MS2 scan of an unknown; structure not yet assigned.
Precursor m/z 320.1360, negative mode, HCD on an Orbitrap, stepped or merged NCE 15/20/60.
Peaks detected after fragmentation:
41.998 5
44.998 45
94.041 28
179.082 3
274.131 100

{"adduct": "[M+HCOO]-", "formula": "C13H17N5O2", "smiles": "Cc1noc(C2CC(O)C(CNc3cnccn3)C2)n1", "name": "(1R,2R,4S)-4-(3-methyl-1,2,4-oxadiazol-5-yl)-2-{[(pyrazin-2-yl)amino]methyl}cyclopentan-1-ol"}
